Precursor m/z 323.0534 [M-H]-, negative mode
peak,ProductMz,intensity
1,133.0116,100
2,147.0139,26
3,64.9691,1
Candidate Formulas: C14H16N2O3S2 (+1.4 ppm), C10H16N2O8S (-6.4 ppm), C9H16F3O7P (+6.5 ppm), C9H14FN4O6P (-8.7 ppm); 92 CHNOPSFCl formulas within 10 ppm
Formula: C14H16N2O3S2
Precursor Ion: C14H15N2O3S2-
Smiles: O=C(CNS(=O)(=O)c1cc2ccccc2s1)N1CCCC1
Name: N-[2-oxo-2-(pyrrolidin-1-yl)ethyl]-1-benzothiophene-2-sulfonamide
Instrument: Bruker timsTOF Pro 2
Collision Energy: 40 eV
Ccs: 174.3
